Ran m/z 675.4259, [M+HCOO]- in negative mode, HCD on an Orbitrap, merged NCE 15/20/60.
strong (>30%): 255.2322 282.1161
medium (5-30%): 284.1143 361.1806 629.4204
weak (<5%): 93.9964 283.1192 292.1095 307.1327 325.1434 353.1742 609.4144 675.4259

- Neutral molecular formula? C38H59FO6
- Structure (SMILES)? C(=O)(COC(=O)CCCCCCCCCCCCCCC)C1(O)C(C)CC2C3CCC4=CC(=O)C=CC4(C)C3(F)C(O)CC21C
- What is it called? dexamethasone palmitate
